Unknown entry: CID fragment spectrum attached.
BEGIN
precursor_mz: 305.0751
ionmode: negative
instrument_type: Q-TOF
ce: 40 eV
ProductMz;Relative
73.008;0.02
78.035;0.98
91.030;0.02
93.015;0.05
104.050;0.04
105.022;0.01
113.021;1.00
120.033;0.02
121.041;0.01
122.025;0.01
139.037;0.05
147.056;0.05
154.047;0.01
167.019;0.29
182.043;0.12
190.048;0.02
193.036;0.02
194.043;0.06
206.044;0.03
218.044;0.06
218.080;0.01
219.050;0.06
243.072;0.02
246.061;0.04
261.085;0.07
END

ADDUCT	[M-H]-
NEUTRAL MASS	306.0816
PRECURSOR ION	C15H11F2N2O3-
FRAGMENTS	261.085 C14H11F2N2O-; 182.043 C9H6F2NO-; 167.019 C8H3F2NO-; 147.056 C8H7N2O-; 139.037 C8H5F2-; 113.021 C6H3F2-; 93.015 C6H2F-; 78.035 C5H4N-
NEUTRAL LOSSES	CO2 (carbon dioxide) to 261.085
FORMULA	C15H12F2N2O3
RDBE	10
GROUPS	carboxylic acid; amide; benzene ring; pyridine; aryl fluoride
SMILES	OC(=O)c1cccc(C(=O)NC(C)c2ccc(F)c(F)c2)n1
